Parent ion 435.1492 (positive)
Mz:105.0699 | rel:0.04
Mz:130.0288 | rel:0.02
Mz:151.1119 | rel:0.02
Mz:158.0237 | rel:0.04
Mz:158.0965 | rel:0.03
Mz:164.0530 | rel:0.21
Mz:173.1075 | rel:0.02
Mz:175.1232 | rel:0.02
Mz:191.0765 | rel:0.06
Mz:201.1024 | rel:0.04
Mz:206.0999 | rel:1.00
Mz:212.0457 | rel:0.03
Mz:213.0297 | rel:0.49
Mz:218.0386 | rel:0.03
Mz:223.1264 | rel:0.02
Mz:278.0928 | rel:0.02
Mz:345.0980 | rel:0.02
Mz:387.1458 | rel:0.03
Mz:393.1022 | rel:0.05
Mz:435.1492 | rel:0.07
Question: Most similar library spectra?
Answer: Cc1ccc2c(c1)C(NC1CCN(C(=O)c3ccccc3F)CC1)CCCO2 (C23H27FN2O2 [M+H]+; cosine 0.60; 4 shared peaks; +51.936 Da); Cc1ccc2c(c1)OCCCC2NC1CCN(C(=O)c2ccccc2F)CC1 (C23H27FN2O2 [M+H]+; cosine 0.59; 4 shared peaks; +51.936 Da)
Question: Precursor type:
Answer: [M+H]+
Question: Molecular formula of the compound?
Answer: C23H22N4O3S
Question: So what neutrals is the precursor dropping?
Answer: C3H6 (propene) to 393.1022, CH4S (methanethiol) to 387.1458
Question: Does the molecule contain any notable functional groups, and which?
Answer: thioether, benzene ring, pyrimidine
Question: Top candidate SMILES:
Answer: CSc1nc(Oc2cc(C)cc(C(C)C)c2)cc(-n2[nH]c(=O)c3ccccc3c2=O)n1
Question: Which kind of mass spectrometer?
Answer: Orbitrap ID-X
Question: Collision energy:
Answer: NCE 45%
